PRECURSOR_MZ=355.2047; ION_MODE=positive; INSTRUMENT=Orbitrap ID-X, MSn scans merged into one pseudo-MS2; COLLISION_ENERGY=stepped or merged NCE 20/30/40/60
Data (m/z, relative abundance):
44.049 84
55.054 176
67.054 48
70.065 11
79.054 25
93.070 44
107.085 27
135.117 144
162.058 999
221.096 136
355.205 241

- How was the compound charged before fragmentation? [M+H]+
- Formula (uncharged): C18H30N2O3S
- Fragment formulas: 221.096 C8H17N2O3S+, 162.058 C6H12NO2S+, 135.117 C10H15+, 55.054 C4H7+, 44.049 C2H6N+
- Count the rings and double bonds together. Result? 5
- In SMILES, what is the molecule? CN(CC(=O)N(C)C1C2CC3CC(C2)CC1C3)C1CCS(=O)(=O)C1
